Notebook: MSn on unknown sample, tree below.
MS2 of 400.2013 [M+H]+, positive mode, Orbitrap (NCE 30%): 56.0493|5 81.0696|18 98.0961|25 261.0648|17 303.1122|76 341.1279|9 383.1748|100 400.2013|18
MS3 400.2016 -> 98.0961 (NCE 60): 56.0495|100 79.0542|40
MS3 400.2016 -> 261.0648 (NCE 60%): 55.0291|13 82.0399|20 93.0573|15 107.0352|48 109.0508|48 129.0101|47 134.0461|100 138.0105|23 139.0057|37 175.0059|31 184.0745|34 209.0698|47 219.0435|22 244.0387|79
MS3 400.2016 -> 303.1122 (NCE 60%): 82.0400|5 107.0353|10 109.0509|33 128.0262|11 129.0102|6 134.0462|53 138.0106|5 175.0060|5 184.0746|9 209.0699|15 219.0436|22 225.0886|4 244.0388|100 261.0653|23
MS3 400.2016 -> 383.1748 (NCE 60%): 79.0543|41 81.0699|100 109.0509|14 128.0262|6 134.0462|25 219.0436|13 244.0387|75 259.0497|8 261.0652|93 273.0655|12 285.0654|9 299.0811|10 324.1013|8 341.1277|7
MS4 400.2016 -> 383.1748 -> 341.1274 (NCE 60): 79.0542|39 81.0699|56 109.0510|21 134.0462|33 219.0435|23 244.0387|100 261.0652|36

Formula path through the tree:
C20H27ClN7+ -(C14H15ClN6)-> C6H12N+
C20H27ClN7+ -(C9H17N)-> C11H10ClN6+
C20H27ClN7+ -(C6H11N)-> C14H16ClN6+
C20H27ClN7+ -(H3N)-> C20H24ClN6+ -(C3H6)-> C17H18ClN6+
Formula	C20H26ClN7
Smiles	CC(C)n1cnc2c(Nc3cccc(Cl)c3)nc(NC3CCCCC3N)nc21
